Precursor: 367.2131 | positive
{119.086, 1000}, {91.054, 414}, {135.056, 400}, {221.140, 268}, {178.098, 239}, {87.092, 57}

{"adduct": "[M+H]+", "candidate_formulas": "C21H26N4O2 (+0.7 ppm), C14H26N10S (-1.2 ppm), C9H23F5N10 (+8.4 ppm); 40 CHNOPSFCl formulas within 10 ppm", "formula": "C21H26N4O2", "smiles": "c1(C2CC2)cc(C(=O)N2CCN(C(=O)C(C)(C)c3ccccc3)CC2)n[nH]1", "instrument": "Bruker timsTOF Pro 2", "collision_energy": "40 eV", "ccs": "193.3"}
